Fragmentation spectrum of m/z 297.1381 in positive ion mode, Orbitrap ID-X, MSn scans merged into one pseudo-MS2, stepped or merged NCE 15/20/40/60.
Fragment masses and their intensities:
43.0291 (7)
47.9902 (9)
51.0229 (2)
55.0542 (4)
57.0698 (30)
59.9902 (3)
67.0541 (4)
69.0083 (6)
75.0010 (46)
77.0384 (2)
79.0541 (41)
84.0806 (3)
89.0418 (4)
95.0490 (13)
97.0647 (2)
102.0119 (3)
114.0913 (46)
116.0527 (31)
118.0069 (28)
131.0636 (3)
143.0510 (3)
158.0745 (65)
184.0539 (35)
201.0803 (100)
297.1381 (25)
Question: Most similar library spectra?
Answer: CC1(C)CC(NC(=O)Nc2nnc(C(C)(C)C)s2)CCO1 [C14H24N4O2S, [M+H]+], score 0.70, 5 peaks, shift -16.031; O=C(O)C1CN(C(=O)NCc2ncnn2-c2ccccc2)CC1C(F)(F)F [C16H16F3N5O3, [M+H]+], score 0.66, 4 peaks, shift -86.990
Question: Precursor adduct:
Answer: [M+H]+
Question: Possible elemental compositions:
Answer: C13H20N4O2S (+0.4 ppm), C14H26Cl2O2 (-0.5 ppm), C12H22ClFN2O3 (+1.8 ppm); 13 CHNOPSFCl formulas within 5 ppm
Question: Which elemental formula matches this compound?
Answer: C13H20N4O2S
Question: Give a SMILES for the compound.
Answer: CC(C)(C)c1nsc(NC(=O)NC2C=CC(CO)C2)n1
Question: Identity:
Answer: 3-(3-tert-butyl-1,2,4-thiadiazol-5-yl)-1-[(1S,4R)-4-(hydroxymethyl)cyclopent-2-en-1-yl]urea
